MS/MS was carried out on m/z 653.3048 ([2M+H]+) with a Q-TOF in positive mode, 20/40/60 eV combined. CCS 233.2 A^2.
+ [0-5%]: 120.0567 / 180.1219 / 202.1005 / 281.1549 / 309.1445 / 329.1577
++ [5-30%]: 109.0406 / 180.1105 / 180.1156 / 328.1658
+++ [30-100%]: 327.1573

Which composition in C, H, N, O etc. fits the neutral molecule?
C16H18N6O2
Which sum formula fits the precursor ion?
C32H37N12O4+
Product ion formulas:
327.1573 C16H19N6O2+, 109.0406 C5H5N2O+
Which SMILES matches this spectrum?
CC(C)C(NC(=O)c1cn(C)cn1)c1nc(-c2cccnc2)no1
